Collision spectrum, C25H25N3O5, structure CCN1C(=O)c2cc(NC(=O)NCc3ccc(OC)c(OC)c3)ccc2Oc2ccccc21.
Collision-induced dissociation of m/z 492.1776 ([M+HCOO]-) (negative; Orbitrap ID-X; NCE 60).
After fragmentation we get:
STRONG (> 30 %): m/z 44.998 224.058
MEDIUM (5–30 %): m/z 190.087 253.097 [C15H13N2O2-] 225.103 [C14H13N2O-] 197.071
